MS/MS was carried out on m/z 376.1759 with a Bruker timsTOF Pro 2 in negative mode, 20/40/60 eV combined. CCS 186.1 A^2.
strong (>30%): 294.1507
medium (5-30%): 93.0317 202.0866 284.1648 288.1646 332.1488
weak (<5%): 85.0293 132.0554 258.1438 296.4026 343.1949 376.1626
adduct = [M+HCOO]-
formula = C19H25NO4
rdbe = 8
groups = amide, alcohol, benzene ring, piperidine
name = (1R,2S,3R)-5-(2-benzylpiperidine-1-carbonyl)cyclohex-4-ene-1,2,3-triol
smiles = O=C(C1=CC(O)C(O)C(O)C1)N1CCCCC1Cc1ccccc1
